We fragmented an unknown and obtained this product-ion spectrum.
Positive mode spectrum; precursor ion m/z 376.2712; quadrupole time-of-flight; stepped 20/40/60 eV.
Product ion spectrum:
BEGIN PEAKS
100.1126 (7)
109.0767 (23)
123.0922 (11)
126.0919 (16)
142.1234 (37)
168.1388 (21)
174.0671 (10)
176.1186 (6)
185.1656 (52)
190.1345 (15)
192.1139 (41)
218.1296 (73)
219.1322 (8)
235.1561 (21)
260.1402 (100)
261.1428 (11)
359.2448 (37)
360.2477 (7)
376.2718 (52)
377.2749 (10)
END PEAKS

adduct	[M+H]+
neutral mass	375.2634
fragments	359.2448 C20H31N4O2+, 260.1402 C14H18N3O2+, 218.1296 C12H16N3O+, 192.1139 C10H14N3O+, 185.1656 C10H21N2O+, 168.1388 C10H18NO+, 142.1234 C8H16NO+, 109.0767 C6H9N2+
neutral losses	H3N (ammonia) to 359.2448
formula	C20H33N5O2
groups	amide; lactam; secondary amine; pyrazole
smiles	CCn1cc(C2NC(=O)CCC2NC(C)CC(=O)N2CCCCCC2)cn1
